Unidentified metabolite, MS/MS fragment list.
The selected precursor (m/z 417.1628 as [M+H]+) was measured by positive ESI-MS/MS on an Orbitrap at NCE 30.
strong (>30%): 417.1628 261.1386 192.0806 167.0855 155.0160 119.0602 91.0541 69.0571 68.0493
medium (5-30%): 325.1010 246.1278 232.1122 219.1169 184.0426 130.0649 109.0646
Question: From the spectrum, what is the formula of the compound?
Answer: C25H24N2O2S
Question: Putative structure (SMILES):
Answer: C1CN(S(=O)(=O)c2ccc(C)cc2)CC1C(C#N)(c1ccccc1)c1ccccc1
